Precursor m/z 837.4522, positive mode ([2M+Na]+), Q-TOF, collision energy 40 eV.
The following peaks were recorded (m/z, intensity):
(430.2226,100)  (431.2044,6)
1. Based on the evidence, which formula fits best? C23H29N5O2
